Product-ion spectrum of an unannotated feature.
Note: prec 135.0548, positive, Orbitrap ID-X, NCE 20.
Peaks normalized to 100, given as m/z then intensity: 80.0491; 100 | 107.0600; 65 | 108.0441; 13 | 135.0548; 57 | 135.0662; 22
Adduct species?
[M+H-H2O]+
Predicted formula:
C7H8N2O2
Which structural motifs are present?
carboxylic acid; pyrazole
Q: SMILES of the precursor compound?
C1CC1c1[nH]ncc1C(=O)O
